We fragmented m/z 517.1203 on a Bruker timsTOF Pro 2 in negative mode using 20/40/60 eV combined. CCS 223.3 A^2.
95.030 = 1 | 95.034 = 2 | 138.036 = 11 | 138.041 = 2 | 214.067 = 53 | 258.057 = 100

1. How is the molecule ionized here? [2M-H]-
2. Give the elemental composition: C14H10FNO3
3. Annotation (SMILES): O=C(O)c1cccc(NC(=O)c2ccc(F)cc2)c1
4. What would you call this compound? 3-(4-fluorobenzamido)benzoic acid
